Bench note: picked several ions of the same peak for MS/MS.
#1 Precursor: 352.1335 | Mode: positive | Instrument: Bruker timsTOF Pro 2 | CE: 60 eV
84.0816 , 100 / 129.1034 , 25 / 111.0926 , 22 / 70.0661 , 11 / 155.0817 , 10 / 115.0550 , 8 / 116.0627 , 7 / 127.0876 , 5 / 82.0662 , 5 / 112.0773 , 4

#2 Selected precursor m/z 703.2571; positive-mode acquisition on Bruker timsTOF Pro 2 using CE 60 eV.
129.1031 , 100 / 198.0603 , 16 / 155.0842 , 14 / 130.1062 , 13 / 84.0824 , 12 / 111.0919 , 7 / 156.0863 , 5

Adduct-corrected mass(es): 351.1262 from 352.1335 as [M+H]+, 351.1249 from 703.2571 as [2M+H]+.
formula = C16H21N3O4S
fragments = from the [M+H]+ precursor, 155.0817 C7H11N2O2+; 129.1034 C6H13N2O+; 111.0926 C6H11N2+; 84.0816 C5H10N+; 70.0661 C4H8N+
name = 3-[(1,1-dioxo-2,3-dihydro-1lambda6-benzothiophen-3-yl)methyl]-1-(1-methyl-2-oxopiperidin-3-yl)urea
smiles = CN1CCCC(NC(=O)NCC2CS(=O)(=O)c3ccccc32)C1=O
